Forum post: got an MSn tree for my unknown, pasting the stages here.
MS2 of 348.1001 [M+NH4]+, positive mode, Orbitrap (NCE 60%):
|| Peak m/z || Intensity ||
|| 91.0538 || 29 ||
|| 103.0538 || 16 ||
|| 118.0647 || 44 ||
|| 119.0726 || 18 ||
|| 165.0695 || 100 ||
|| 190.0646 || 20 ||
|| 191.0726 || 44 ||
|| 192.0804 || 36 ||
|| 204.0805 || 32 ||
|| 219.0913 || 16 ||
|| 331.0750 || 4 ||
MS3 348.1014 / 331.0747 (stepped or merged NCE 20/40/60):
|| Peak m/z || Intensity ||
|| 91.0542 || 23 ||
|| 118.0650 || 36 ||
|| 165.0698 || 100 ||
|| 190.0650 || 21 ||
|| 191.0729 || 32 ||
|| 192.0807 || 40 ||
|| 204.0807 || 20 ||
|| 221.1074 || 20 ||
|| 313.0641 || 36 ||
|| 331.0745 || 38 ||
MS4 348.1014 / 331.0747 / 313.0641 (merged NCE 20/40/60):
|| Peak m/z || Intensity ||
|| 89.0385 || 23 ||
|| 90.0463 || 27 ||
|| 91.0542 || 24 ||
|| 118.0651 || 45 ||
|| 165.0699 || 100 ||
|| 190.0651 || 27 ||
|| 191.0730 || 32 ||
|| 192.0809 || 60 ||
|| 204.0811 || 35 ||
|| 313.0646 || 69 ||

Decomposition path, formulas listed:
C16H18N3O4S+, minus H3N gives C16H15N2O4S+, minus H2O gives C16H13N2O3S+
Question: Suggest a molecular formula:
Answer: C16H14N2O4S
Question: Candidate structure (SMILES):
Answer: N#Cc1ccccc1S(=O)(=O)NCCc1cccc(C(=O)O)c1
